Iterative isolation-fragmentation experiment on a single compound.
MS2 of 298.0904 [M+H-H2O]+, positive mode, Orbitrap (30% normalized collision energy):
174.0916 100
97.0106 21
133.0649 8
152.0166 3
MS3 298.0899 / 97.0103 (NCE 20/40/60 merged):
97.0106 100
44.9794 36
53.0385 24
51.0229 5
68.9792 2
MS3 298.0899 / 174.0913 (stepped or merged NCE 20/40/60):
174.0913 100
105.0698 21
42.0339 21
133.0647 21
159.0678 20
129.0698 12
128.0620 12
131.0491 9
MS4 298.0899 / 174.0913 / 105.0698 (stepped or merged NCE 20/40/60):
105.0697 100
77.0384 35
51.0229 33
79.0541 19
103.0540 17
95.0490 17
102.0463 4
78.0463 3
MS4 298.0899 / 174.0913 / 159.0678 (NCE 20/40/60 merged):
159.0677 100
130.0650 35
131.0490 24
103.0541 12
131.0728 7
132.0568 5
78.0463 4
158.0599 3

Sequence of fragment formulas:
C17H16NO2S+, minus C12H11NO2 gives C5H5S+
C17H16NO2S+, minus C6H4OS gives C11H12NO+, minus C3H3NO gives C8H9+
C17H16NO2S+, minus C6H4OS gives C11H12NO+, minus CH3 gives C10H9NO+
Formula	C17H17NO3S
Smiles	CC(O)(CNC(=O)Cc1ccsc1)c1cc2ccccc2o1
